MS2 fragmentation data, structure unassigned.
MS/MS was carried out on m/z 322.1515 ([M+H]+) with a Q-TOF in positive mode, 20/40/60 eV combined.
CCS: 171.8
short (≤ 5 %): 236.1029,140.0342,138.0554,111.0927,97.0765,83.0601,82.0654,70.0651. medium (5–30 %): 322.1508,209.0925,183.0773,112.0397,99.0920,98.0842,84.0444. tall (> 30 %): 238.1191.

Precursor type [M+H]+; M(neutral) = 322.1515 - 1.0073 = 321.1442 Da.
With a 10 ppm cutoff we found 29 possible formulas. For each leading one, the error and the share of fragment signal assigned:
C14H19N5O4 +1.6 ppm, 100%
C12H21F2N5OS +2.3 ppm, 100%
C9H20ClN9O2 +4.3 ppm, 100%
C12H16FN9O -6.1 ppm, 99%
C12H18F3N5O2 +9.2 ppm, 95%
Result: C14H19N5O4 (+1.6 ppm, RDBE 8). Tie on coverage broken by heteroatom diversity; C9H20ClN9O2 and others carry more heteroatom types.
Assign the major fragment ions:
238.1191 C11H16N3O3+, loss of C3H4N2O
209.0925 C10H13N2O3+, loss of C4H7N3O
183.0773 C8H11N2O3+, loss of C6H9N3O
112.0397 C5H6NO2+, loss of C9H14N4O2
99.0920 C5H11N2+, loss of C9H9N3O4
98.0842 C5H10N2+, loss of C9H10N3O4
84.0444 C4H6NO+, loss of C10H14N4O3
Fragment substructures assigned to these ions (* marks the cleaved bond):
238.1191 *CN1CCN(C(=O)CN2C(=O)CCC2=O)CC1
209.0925 *CCN(CC*)C(=O)CN1C(=O)CCC1=O
112.0397 *CN1C(=O)CCC1=O
99.0920 *CN1CCN(*)CC1
The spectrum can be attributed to 1-(2-{4-[(5-methyl-1,2,4-oxadiazol-3-yl)methyl]piperazin-1-yl}-2-oxoethyl)pyrrolidine-2,5-dione, C14H19N5O4, Cc1nc(CN2CCN(C(=O)CN3C(=O)CCC3=O)CC2)no1.
